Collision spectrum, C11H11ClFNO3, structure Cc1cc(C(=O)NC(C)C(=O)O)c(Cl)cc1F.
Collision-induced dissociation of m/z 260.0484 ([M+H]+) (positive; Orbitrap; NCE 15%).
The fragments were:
Mass       height
171.0009   100
182.0813   84
214.0432   6
260.0483   4
